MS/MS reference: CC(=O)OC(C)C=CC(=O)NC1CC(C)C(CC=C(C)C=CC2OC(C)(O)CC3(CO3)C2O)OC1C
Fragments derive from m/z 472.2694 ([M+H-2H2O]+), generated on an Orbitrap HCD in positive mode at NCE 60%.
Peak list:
strong (>30%): 43.0180 55.0543 81.0337 98.0603 99.0443 105.0700 110.0968 128.1074
